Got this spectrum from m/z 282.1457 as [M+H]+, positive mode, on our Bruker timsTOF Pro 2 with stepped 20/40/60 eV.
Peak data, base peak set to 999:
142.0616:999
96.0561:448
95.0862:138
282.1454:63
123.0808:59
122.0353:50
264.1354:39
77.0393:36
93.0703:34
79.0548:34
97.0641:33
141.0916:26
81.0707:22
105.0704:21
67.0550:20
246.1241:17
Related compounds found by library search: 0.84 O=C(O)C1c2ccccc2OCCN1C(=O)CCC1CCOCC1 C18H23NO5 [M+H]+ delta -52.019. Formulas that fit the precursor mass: C13H19N3O4 (+3.1 ppm), C12H24ClNO4 (-3.4 ppm), C10H23N3O4S (-8.9 ppm); 18 CHNOPSFCl formulas within 10 ppm. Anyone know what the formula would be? C13H19N3O4. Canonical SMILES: O=C(O)Cn1ccc(NC(=O)CCC2CCOCC2)n1.
